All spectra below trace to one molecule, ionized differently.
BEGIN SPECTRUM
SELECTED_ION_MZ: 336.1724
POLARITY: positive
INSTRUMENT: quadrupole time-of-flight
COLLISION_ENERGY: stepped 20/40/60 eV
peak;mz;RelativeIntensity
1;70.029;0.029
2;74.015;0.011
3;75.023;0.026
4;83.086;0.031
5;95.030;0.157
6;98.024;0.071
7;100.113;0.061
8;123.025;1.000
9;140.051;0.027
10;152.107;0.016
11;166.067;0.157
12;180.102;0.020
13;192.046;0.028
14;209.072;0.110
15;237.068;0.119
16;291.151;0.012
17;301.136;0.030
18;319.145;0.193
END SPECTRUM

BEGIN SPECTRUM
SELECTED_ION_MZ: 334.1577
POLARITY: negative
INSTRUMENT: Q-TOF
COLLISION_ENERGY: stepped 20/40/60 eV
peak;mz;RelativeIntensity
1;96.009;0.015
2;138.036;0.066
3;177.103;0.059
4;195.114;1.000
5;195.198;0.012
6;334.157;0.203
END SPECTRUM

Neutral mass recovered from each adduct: 335.1651 from 336.1724 as [M+H]+, 335.1650 from 334.1577 as [M-H]-.
FORMULA	C17H22FN3O3
FRAGMENTS	from the [M-H]- precursor, 195.114 C10H15N2O2-, 177.103 C10H13N2O-, 138.036 C7H5FNO-
SMILES	NC(=O)CC(NC(=O)c1ccccc1F)C(=O)NC1CCCCC1
